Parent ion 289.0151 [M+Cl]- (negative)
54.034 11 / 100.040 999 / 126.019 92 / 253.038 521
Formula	C11H11ClN2O3
Fragments	253.038 C11H10ClN2O3-; 126.019 C5H4NO3-; 100.040 C4H6NO2-
Neutral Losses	ClH (hydrogen chloride) to 253.038
Groups	carboxylic acid; urea; benzene ring; aryl chloride
Smiles	c1cc(NC(=O)NC2(C(=O)O)CC2)ccc1Cl
Instrument	Orbitrap ID-X
Collision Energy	merged NCE 15/20/60
